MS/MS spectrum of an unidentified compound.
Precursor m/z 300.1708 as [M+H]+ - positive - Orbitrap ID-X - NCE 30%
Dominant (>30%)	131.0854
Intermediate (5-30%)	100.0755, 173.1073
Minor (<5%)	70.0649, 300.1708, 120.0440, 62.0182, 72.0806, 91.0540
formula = C17H21N3O2
groups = tertiary amine, benzene ring, morpholine
smiles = CN1CCOC(c2nc(Cc3ccc4c(c3)CCC4)no2)C1
